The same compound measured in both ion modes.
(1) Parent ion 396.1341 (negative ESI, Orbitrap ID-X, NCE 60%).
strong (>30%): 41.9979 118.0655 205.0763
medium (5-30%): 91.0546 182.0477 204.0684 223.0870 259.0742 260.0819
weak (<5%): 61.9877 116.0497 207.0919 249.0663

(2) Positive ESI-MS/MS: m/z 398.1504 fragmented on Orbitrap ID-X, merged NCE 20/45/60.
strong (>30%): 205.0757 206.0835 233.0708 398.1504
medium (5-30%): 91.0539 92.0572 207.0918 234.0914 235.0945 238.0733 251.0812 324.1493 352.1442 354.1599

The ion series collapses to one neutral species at 397.1414 from 396.1341 as [M-H]-, 397.1431 from 398.1504 as [M+H]+.
FORMULA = C24H19N3O3
FRAGMENTS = from the [M-H]- precursor, 205.0763 C14H9N2-; 182.0477 C11H6N2O-; 118.0655 C8H8N-; 91.0546 C7H7-; 41.9979 CNO-
CLASS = Carboxylic acids and derivatives / Amino acids, peptides, and analogues
SMILES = O=C(NC(Cc1ccccc1)C(=O)O)c1cc(-c2ccccn2)nc2ccccc12
